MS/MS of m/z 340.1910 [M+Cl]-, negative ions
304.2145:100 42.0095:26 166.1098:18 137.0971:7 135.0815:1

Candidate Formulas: C16H27N5O (+0.1 ppm), C16H35NS2 (+1.7 ppm), C15H31NO5 (+4.5 ppm); 4 CHNOPSFCl formulas within 5 ppm
Formula: C16H27N5O
Smiles: CC1CCCCC1CC(=O)N1CCCC(Cc2nn[nH]n2)C1
Instrument: Orbitrap ID-X, MSn scans merged into one pseudo-MS2
Collision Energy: merged NCE 15/20/40/60
